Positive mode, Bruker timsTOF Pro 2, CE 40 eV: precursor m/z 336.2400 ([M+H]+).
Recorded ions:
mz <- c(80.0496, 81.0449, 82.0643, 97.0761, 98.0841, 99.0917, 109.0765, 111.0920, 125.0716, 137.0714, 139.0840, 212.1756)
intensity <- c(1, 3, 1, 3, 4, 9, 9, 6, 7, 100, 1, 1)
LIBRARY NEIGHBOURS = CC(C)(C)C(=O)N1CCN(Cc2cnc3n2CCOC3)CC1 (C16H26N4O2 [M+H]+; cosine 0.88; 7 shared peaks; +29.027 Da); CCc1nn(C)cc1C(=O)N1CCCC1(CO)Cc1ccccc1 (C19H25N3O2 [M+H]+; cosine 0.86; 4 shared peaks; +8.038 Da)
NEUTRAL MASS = 335.2321
FORMULA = C17H29N5O2
RDBE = 6
GROUPS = amide, tertiary amine, piperazine, imidazole
SMILES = CCC(C)NC(=O)CN1CCN(Cc2cnc3n2CCOC3)CC1
NAME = N-(butan-2-yl)-2-[4-({5H,6H,8H-imidazo[2,1-c][1,4]oxazin-3-yl}methyl)piperazin-1-yl]acetamide
